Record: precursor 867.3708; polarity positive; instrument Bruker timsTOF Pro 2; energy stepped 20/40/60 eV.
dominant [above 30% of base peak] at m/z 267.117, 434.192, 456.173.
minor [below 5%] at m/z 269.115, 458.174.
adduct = [2M+H]+
formula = C22H28FN3O3S
precursor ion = C44H57F2N6O6S2+
name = 2-(4-benzenesulfonamidopiperidin-1-yl)-N-[(3-fluorophenyl)methyl]-N-methylpropanamide
smiles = c1(F)cccc(CN(C)C(=O)C(C)N2CCC(NS(=O)(=O)c3ccccc3)CC2)c1
